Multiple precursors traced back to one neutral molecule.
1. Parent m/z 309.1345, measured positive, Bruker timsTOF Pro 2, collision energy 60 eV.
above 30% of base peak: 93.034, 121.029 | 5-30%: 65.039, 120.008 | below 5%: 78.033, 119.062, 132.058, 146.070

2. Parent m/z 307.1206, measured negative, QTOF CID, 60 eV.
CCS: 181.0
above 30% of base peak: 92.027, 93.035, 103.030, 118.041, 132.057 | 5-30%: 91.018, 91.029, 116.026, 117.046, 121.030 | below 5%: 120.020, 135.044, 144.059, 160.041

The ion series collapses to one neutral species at 308.1272 from 309.1345 as [M+H]+, 308.1279 from 307.1206 as [M-H]-.
- Formula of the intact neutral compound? C17H16N4O2
- Which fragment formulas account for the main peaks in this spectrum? from the [M+H]+ precursor, 121.029 C7H5O2+; 93.034 C6H5O+; 65.039 C5H5+
- Canonical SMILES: Oc1ccc(C(=O)N2CCN(c3ccc(C#N)nc3)CC2)cc1
